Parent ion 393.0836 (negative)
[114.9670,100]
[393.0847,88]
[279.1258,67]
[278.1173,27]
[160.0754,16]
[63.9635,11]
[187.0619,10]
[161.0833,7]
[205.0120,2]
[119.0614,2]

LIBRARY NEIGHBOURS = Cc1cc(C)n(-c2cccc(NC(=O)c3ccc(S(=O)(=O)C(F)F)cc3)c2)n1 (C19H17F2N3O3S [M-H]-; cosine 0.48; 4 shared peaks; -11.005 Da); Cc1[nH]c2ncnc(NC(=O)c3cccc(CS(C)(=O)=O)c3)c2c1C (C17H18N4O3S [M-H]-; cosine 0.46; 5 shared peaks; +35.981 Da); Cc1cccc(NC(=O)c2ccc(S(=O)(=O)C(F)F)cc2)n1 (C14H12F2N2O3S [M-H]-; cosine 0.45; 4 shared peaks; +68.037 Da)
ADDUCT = [M-H]-
FORMULA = C17H16F2N4O3S
FRAGMENTS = 279.1258 C16H15N4O-; 278.1173 C16H14N4O-; 187.0619 C9H7N4O-; 114.9670 CHF2O2S-; 63.9635 O2S-
NAME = 4-(difluoromethanesulfonylmethyl)-N-{5,6-dimethyl-7H-pyrrolo[2,3-d]pyrimidin-4-yl}benzamide
SMILES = Cc1[nH]c2ncnc(NC(=O)c3ccc(CS(=O)(=O)C(F)F)cc3)c2c1C
INSTRUMENT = Bruker timsTOF Pro 2
COLLISION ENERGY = stepped 20/40/60 eV
CCS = 193.6
